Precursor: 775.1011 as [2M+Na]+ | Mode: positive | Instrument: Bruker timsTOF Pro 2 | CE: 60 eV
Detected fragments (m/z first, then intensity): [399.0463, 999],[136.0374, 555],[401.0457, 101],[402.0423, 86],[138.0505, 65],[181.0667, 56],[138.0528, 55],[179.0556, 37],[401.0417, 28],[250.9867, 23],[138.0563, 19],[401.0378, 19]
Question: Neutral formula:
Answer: C17H16N2O4S2
Question: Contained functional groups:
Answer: ester; amide; benzene ring; thiophene; thiazole
Question: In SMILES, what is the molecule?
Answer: Cc1nc2c(cc(OCC(=O)OCC(=O)NC3CC3)c3ccsc32)s1
